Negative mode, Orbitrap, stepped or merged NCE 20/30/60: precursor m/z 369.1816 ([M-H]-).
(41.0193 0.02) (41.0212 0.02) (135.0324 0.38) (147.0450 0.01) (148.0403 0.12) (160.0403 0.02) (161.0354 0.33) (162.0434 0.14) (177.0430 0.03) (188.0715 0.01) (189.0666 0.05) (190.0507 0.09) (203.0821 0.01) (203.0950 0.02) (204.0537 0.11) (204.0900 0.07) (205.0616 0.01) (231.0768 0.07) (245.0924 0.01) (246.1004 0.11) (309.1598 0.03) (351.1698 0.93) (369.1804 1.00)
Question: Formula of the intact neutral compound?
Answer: C21H26N2O4
Question: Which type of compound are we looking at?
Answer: Organoheterocyclic compounds > Benzoxazines > Benzoxazinones
Question: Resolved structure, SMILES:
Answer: Cc1ccccc1CC(C)(C)NCC(O)c1ccc(O)c2c1OCC(=O)N2
